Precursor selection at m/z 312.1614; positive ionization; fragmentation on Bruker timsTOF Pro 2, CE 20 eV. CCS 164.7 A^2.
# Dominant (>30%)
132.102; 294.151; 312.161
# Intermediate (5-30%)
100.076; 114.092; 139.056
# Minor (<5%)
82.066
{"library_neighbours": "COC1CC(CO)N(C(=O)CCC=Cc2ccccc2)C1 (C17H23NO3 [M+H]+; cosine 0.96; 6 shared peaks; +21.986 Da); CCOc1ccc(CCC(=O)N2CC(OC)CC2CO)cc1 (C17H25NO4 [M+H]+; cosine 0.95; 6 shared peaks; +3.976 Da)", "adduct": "[M+H]+", "neutral_mass": "311.1533", "formula": "C16H22FNO4", "fragments": "294.151 C16H21FNO3+, 139.056 C8H8FO+, 132.102 C6H14NO2+, 114.092 C6H12NO+, 100.076 C5H10NO+, 82.066 C5H8N+", "smiles": "COc1ccc(CCC(=O)N2CC(OC)CC2CO)cc1F"}
